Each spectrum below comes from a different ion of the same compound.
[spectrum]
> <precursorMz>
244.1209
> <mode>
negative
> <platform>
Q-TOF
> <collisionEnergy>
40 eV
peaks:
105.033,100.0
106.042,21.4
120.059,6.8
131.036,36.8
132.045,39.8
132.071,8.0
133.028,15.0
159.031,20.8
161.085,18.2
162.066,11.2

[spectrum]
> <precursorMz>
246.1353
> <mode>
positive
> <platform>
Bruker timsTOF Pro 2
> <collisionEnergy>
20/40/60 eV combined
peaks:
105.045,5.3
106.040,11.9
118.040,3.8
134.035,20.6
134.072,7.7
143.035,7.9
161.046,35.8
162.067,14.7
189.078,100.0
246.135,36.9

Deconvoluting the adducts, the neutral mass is 245.1282 from 244.1209 as [M-H]-; 245.1280 from 246.1353 as [M+H]+.
1. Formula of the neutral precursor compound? C12H15N5O
2. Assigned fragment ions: from the [M-H]- precursor, 161.085 C8H9N4-; 159.031 C7H3N4O-; 133.028 C6H3N3O-; 131.036 C6H3N4-; 106.042 C5H4N3-
3. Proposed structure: CCn1cc(-c2n[nH]cc2C(=O)NC2CC2)cn1
